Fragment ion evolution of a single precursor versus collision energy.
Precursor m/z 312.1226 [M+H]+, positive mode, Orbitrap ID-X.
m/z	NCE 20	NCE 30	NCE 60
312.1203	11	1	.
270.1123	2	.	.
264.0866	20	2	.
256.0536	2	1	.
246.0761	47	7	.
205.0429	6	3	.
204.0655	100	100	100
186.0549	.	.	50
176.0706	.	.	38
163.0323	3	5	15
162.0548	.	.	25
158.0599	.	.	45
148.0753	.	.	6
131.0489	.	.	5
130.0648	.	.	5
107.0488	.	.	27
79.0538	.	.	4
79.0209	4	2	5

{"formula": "C18H17NO4", "smiles": "CC(=O)Oc1ccc(N2C(=O)C3C4C=CC(C4)C3C2=O)c(C)c1"}
